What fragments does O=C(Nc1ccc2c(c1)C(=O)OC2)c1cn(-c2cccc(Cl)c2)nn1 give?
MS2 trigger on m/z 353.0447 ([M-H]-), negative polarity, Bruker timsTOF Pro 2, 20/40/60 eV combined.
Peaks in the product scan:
strong (>30%): 150.012 172.040
medium (5-30%): 128.050 281.048 325.039 148.040 253.055 104.051
weak (<5%): 114.035
